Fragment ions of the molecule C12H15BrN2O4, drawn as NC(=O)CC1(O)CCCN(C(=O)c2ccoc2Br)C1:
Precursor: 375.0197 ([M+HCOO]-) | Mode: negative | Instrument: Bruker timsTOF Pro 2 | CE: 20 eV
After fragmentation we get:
abundant (30-100%): m/z 78.918, 192.068, 329.014
less abundant (5-30%): m/z 190.052, 269.979, 331.016
